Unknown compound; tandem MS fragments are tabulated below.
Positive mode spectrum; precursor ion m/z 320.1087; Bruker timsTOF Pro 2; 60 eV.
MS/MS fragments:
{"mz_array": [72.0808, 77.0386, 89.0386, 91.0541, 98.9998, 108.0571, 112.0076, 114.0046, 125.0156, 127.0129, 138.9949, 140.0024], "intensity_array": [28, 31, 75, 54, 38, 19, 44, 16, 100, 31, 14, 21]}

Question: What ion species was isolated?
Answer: [M+H]+
Question: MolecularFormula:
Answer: C14H22ClNO3S
Question: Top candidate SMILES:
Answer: CCCN(CCC)S(=O)(=O)c1cc(Cl)c(C)cc1OC
